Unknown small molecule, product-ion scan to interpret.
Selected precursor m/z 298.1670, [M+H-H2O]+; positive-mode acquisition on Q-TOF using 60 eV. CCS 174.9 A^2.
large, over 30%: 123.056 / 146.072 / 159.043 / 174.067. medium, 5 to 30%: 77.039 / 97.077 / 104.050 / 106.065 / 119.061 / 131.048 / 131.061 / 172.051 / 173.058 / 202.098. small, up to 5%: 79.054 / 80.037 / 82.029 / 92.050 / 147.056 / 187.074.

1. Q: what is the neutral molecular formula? C16H21N5O2
2. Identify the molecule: N-[(2S,3S)-2-(1-ethyl-1H-imidazol-2-yl)oxolan-3-yl]-2,6-dimethylpyrimidine-4-carboxamide
3. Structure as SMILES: CCn1ccnc1C1OCCC1NC(=O)c1cc(C)nc(C)n1
